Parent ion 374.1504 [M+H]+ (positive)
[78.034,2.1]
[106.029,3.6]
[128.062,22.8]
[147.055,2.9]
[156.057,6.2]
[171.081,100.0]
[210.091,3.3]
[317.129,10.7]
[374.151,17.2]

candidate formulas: C22H19N3O3 (+1.3 ppm), C13H24N7O2PS (-5.0 ppm), C16H27ClF3NOS (-6.1 ppm); 91 CHNOPSFCl formulas within 10 ppm
formula: C22H19N3O3
fragments: 171.081 C12H11O+, 156.057 C9H6N3+, 128.062 C10H8+
smiles: COc1ccc2cc(CN(C)C(=O)c3cc(-c4cccnc4)on3)ccc2c1
instrument: Bruker timsTOF Pro 2
collision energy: stepped 20/40/60 eV
ccs: 182.4
